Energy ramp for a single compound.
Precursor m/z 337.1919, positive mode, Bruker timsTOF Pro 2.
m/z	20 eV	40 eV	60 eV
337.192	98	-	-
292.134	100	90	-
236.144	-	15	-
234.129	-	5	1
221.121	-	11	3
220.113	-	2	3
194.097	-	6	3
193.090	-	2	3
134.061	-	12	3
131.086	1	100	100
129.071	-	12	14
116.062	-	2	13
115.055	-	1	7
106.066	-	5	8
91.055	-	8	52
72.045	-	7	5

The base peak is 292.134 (C19H18NO2+) when the collision energy is low and 131.086 (C10H11+) when it is high.
Adduct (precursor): [M+H]+. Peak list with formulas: 292.134 C19H18NO2+, 236.144 C17H18N+, 221.121 C16H15N+, 134.061 C8H8NO+, 131.086 C10H11+, 129.071 C10H9+, 116.062 C9H8+, 91.055 C7H7+. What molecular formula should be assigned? C21H24N2O2. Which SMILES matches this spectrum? Cc1ccc(C(=O)N(C)C)cc1NC(=O)C1CCCc2ccccc21.
